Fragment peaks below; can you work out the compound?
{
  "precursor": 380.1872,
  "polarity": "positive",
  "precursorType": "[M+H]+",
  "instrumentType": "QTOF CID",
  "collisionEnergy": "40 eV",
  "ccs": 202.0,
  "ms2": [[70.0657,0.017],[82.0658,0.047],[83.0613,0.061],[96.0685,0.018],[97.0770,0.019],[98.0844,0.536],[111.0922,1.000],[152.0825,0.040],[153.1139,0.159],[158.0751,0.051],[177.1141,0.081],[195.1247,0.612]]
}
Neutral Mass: 379.1790
Fragments: 195.1247 C9H15N4O+; 177.1141 C9H13N4+; 158.0751 C6H12N3S+; 153.1139 C7H13N4+; 111.0922 C6H11N2+; 98.0844 C5H10N2+; 83.0613 C4H7N2+; 82.0658 C5H8N+
Formula: C16H25N7O2S
Rdbe: 8
Groups: amide, tertiary amine, piperazine
Smiles: Cc1nc(CN2CCN(CC(=O)Nc3nnc(C(C)(C)C)s3)CC2)no1
